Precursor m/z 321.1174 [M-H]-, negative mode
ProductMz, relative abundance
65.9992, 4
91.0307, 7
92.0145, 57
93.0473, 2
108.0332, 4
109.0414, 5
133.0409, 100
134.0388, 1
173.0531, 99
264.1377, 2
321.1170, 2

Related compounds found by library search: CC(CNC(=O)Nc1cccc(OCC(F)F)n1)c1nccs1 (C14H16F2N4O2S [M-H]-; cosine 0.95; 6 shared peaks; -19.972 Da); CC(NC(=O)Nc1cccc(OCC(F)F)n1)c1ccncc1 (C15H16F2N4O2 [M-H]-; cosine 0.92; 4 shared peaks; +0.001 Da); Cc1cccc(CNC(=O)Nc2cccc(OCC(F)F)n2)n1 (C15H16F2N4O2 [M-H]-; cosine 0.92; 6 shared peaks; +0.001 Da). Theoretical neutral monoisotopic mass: 322.1241. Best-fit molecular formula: C15H16F2N4O2. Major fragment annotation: 173.0531 C7H7F2N2O-; 133.0409 C7H5N2O-; 108.0332 C5H4N2O-; 92.0145 C5H2NO-; 91.0307 C5H3N2-. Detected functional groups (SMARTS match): urea, pyridine. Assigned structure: CC(NC(=O)Nc1cccc(OCC(F)F)n1)c1cccnc1. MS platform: Bruker timsTOF Pro 2. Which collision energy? stepped 20/40/60 eV. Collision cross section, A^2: 178.2.
